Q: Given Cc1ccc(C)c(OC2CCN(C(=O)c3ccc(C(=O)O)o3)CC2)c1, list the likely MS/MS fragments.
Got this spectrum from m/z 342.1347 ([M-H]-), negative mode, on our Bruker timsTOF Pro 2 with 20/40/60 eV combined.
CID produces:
strong (>30%): 121.066 [C8H9O-]
medium (5-30%): 256.135 [C16H18NO2-] 298.145 [C18H20NO3-]
